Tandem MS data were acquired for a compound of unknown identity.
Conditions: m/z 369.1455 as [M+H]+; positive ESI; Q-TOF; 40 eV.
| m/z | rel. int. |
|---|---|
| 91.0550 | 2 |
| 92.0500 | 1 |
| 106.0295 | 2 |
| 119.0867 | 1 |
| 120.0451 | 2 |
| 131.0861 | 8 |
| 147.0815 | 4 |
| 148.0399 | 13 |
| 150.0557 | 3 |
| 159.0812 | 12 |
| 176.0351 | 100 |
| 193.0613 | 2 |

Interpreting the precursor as [M+H]+ gives M = 369.1455 - 1.0073, i.e. 368.1382 Da.
Filtering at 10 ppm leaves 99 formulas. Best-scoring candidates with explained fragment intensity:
C17H21FN2O6 -0.4 ppm, 99%
C13H20N8O3S +0.9 ppm, 99%
C20H20N2O5 +2.7 ppm, 99%
Tie-break: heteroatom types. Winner C20H20N2O5 (+2.7 ppm, RDBE 12); runner-up C17H21FN2O6 needs more element kinds.
Subformula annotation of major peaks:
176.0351 C9H6NO3+, loss of C11H15NO2
159.0812 C11H11O+, loss of C9H10N2O4
148.0399 C8H6NO2+, loss of C12H15NO3
147.0815 C10H11O+, loss of C10H10N2O4
131.0861 C10H11+, loss of C10H10N2O5
For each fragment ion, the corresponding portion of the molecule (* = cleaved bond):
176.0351 *C(=O)c1ccc2c(c1)OCC(=O)N2
159.0812 *CC(Cc1cccc(C)c1)C(*)=O
148.0399 *c1ccc2c(c1)OCC(=O)N2
147.0815 *C(=O)C(*)Cc1cccc(C)c1
What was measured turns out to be Cc1cccc(CC(CNC(=O)c2ccc3c(c2)OCC(=O)N3)C(=O)O)c1, i.e. C20H20N2O5.
